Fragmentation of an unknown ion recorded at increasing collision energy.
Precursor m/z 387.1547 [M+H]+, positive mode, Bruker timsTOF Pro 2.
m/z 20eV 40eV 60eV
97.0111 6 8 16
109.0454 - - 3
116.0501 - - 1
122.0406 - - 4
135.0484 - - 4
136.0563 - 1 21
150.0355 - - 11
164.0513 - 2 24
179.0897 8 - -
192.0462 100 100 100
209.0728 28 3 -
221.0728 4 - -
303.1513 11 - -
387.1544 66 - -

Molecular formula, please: C21H23FN2O2S
Structure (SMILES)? c1ccc(C2(CNC(=O)c3cc4c(cc3F)NC(=O)CC4)CCCCC2)s1
